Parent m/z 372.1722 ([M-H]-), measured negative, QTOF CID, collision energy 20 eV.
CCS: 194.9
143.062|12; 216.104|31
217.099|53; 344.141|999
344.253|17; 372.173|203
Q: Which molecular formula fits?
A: C23H23N3O2
Q: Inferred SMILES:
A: N#Cc1ccc(C2(NC(=O)C3CCN(C(=O)c4ccccc4)C3)CCC2)cc1
